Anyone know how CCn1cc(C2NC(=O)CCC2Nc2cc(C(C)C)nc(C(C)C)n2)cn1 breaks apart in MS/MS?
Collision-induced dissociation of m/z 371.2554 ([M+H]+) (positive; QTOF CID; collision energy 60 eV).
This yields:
strong (>30%): 180.151 [C10H18N3+] 165.127 164.120 [C9H14N3+] 150.105 [C8H12N3+]
medium (5-30%): 312.219 [C18H26N5+] 310.204 [C18H24N5+] 296.188 [C17H22N5+] 282.174 [C16H20N5+] 257.178 [C15H21N4+] 191.154 [C12H19N2+] 177.138 [C11H17N2+] 174.103 [C10H12N3+] 149.105 138.103 [C7H12N3+] 137.095 133.077 [C8H9N2+] 121.077 [C7H9N2+] 119.061 [C7H7N2+] 109.077 [C6H9N2+]
CCS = 197.7
